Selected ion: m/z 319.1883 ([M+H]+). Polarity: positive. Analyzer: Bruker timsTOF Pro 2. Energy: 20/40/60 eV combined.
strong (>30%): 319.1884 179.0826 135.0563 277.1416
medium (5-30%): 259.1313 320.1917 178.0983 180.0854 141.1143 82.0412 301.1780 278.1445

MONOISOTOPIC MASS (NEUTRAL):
318.1804
What's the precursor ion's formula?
C15H23N6O2+
What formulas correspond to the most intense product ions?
277.1416 C12H17N6O2+, 259.1313 C12H15N6O+, 179.0826 C9H11N2O2+, 178.0983 C9H12N3O+, 135.0563 C7H7N2O+
Which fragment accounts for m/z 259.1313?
C12H15N6O+
What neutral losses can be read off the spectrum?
C3H6 (propene) to 277.1416
Which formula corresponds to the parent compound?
C15H22N6O2
rdbe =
8
Which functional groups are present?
amide; pyrazole
Output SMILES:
CC1Cc2c(C(=O)NCc3ncnn3C(C)C)n[nH]c2C(C)O1
